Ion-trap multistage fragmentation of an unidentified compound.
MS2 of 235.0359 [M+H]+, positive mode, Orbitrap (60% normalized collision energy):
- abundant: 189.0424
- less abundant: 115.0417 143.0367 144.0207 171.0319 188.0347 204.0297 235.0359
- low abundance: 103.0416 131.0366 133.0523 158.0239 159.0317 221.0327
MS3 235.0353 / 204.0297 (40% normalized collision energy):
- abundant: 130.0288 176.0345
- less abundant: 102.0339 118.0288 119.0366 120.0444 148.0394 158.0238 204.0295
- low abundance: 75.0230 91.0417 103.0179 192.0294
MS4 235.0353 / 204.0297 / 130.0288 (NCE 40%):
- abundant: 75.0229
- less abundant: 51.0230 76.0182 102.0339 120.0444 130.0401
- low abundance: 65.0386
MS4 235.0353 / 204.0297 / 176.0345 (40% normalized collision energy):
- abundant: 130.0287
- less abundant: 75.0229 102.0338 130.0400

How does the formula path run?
C10H7N2O5+, minus HNO gives C10H6NO4+, minus CO gives C9H6NO3+
formula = C10H6N2O5
class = Organoheterocyclic compounds > Quinolines and derivatives > Quinoline carboxylic acids
smiles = O=C(O)c1c[nH]c2c([N+](=O)[O-])cccc2c1=O
